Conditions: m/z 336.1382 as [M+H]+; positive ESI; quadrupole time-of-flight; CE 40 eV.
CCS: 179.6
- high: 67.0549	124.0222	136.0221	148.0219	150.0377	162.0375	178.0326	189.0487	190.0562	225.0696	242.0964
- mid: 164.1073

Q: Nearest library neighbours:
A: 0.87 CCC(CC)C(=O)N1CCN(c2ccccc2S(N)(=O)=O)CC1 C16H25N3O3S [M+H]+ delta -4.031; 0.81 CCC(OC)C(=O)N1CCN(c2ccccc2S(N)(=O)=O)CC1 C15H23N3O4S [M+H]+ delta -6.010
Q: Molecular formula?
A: C16H21N3O3S
Q: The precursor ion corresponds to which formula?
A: C16H22N3O3S+
Q: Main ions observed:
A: 242.0964 C10H16N3O2S+; 225.0696 C10H13N2O2S+; 178.0326 C9H8NOS+; 162.0375 C9H8NS+; 150.0377 C8H8NS+; 148.0219 C8H6NS+; 136.0221 C7H6NS+; 67.0549 C5H7+
Q: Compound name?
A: 2-[4-(cyclopent-3-ene-1-carbonyl)piperazin-1-yl]benzene-1-sulfonamide
Q: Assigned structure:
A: NS(=O)(=O)c1ccccc1N1CCN(C(=O)C2CC=CC2)CC1
